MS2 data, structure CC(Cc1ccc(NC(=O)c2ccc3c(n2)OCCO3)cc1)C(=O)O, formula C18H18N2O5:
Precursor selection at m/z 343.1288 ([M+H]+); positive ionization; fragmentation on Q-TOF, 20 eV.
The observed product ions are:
+++ (over 30%): 164.0348, 343.1293 | ++ (5 to 30%): 106.0655, 136.0398, 182.0451, 269.0926, 325.1179
Collision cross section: 177.7
